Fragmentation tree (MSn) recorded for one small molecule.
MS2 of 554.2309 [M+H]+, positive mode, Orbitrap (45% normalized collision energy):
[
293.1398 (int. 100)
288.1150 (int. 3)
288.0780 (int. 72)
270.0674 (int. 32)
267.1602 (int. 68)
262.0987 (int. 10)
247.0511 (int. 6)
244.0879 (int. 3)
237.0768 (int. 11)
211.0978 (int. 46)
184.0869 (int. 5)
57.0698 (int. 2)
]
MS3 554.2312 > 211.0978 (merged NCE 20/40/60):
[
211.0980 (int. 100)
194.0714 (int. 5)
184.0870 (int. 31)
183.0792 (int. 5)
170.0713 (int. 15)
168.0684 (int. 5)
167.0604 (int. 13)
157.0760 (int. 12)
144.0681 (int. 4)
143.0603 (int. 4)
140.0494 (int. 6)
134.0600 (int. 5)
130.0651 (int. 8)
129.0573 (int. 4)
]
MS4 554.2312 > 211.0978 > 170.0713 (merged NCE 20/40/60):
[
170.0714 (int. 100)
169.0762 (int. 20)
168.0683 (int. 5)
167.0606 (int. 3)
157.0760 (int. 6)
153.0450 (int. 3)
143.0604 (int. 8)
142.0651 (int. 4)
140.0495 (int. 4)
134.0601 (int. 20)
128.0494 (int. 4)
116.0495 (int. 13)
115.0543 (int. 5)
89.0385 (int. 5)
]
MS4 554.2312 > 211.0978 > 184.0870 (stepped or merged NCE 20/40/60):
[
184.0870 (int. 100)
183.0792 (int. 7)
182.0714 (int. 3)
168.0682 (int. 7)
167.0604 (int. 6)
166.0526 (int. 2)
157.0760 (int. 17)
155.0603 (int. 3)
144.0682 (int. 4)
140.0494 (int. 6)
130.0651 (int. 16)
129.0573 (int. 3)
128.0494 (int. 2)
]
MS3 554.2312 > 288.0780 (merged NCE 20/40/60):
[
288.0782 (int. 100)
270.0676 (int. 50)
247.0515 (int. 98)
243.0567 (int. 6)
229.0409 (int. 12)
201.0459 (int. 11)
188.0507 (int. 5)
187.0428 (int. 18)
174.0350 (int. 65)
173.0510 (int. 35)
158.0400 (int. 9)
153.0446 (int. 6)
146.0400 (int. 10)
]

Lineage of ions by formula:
C30H29FN7O3+ -(C18H18FN3O3)-> C12H11N4+ -(C2H3N)-> C10H8N3+
C30H29FN7O3+ -(C18H18FN3O3)-> C12H11N4+ -(CHN)-> C11H10N3+
C30H29FN7O3+ -(C16H18N4)-> C14H11FN3O3+
{"formula": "C30H28FN7O3", "smiles": "c1cc(-n2nc(C(C)(C)C)cc2NC(=O)Nc2ccc(Oc3ccnc(C(=O)NC)c3)cc2F)cc2cccnc12", "name": "Rebastinib"}
